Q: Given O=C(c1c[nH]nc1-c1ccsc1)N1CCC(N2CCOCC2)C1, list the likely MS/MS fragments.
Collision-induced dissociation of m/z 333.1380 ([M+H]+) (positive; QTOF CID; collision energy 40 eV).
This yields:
big peaks [>30%] at m/z 177.013 [C8H5N2OS+].
mid-size peaks [5-30%] at m/z 157.134 [C8H17N2O+] 129.103 [C6H13N2O+] 150.002.
small peaks [<5%] at m/z 122.007.
Collision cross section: 172.6
